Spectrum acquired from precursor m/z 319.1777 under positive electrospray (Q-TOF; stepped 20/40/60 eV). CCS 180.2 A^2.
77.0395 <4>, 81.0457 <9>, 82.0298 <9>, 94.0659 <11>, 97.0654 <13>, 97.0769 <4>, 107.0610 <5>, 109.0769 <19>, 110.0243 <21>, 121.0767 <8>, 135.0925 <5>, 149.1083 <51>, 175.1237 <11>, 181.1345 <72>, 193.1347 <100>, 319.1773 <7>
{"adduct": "[M+H]+", "formula": "C16H22N4O3", "precursor_ion": "C16H23N4O3+", "smiles": "CCn1cc(C2OCCCC2CNC(=O)c2ocnc2C)cn1"}
